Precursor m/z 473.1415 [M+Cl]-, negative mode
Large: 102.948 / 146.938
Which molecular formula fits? C23H26N4O3S
Precursor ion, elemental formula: C23H26ClN4O3S-
Unsaturation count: 13
Instrument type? Orbitrap ID-X
Which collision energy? NCE 60%
